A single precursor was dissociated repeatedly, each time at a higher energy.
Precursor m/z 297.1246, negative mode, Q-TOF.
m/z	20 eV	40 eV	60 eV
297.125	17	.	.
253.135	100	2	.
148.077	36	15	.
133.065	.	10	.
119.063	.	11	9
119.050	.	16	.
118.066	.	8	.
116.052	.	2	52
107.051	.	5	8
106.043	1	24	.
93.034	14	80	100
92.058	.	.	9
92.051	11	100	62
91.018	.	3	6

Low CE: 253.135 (C16H17N2O-) most intense. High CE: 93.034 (C6H5O-) most intense.
How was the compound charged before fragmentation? [M-H]-. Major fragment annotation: 253.135 C16H17N2O-, 148.077 C9H10NO-, 119.063 C7H7N2-, 119.050 C8H7O-, 116.052 C8H6N-, 106.043 C7H6O-, 93.034 C6H5O-, 92.051 C6H6N-. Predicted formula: C17H18N2O3. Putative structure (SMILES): c1cc2c(c(C(=O)O)c1)OCCN(CCc1cccnc1)C2.
